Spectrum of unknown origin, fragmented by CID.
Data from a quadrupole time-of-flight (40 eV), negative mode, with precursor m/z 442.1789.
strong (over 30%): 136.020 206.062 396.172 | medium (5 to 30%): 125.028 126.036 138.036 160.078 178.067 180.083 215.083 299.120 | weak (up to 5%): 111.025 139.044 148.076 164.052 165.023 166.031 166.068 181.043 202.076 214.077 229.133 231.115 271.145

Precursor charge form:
[M+HCOO]-
Anyone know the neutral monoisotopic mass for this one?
397.1802
Which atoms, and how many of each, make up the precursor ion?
C23H25FN3O5-
Write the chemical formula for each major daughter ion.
396.172 C22H23FN3O3-; 299.120 C17H16FN2O2-; 215.083 C12H11N2O2-; 206.062 C11H9FNO2-; 180.083 C10H11FNO-; 138.036 C7H5FNO-; 136.020 C7H3FNO-; 125.028 C6H4FNO-
What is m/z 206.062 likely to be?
C11H9FNO2-
Neutral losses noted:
CH2O2 (formic acid from the adduct) to 396.172
State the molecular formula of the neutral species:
C22H24FN3O3
Note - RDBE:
12
Functional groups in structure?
amide, aniline nitrogen, benzene ring, aryl fluoride
Identify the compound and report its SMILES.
CC1CN(CC(=O)NCc2cccc(C(=O)NC3CC3)c2)c2cccc(F)c2O1
